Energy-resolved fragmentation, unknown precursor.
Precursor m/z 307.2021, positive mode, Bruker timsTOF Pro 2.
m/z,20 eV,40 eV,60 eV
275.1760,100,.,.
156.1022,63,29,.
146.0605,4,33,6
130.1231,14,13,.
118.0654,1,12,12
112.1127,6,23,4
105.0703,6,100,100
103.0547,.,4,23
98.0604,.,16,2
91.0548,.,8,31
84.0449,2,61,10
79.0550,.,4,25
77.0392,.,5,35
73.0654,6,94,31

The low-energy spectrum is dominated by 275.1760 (C16H23N2O2+), the high-energy spectrum by 105.0703 (C8H9+).
ADDUCT	[M+H]+
FRAGMENTS	275.1760 C16H23N2O2+; 156.1022 C8H14NO2+; 146.0605 C9H8NO+; 130.1231 C7H16NO+; 118.0654 C8H8N+; 112.1127 C7H14N+; 105.0703 C8H9+; 103.0547 C8H7+
FORMULA	C17H26N2O3
SMILES	COCc1ccccc1CNC(=O)N1CC(C)OC(C)(C)C1
NAME	N-{[2-(methoxymethyl)phenyl]methyl}-2,2,6-trimethylmorpholine-4-carboxamide
